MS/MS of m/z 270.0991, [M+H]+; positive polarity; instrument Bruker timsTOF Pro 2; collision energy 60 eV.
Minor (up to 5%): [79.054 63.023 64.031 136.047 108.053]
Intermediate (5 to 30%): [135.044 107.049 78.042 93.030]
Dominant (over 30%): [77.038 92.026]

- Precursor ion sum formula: C13H12N5O2+
- Product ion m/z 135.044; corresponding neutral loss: C5H5N5
- Are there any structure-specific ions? 135.044 = methylenedioxybenzyl or methoxybenzoyl, 77.038 = phenyl
- what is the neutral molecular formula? C13H11N5O2
- Number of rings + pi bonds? 11
- functional_groups: amide, methoxy, benzene ring, pyrimidine
- Connectivity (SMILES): COc1ccc(C(=O)Nc2ccnc3ncnn23)cc1
